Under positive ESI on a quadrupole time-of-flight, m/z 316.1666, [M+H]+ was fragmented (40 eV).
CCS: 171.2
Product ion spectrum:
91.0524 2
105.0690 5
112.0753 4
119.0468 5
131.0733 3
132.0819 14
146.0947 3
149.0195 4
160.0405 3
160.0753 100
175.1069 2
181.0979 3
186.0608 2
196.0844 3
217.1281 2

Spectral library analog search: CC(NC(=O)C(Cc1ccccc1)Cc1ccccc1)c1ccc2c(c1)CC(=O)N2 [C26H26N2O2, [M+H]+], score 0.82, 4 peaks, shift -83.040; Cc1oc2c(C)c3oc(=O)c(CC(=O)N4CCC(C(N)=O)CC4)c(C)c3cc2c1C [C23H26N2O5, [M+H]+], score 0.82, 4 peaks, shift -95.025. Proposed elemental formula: C17H21N3O3. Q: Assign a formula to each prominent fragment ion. 160.0753 C10H10NO+, 132.0819 C9H10N+, 105.0690 C8H9+. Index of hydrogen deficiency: 9. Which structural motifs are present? amide, lactam, benzene ring, pyrrolidine. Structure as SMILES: CC1CN(C(=O)CN2CCc3ccccc3C2=O)CC1C(N)=O.
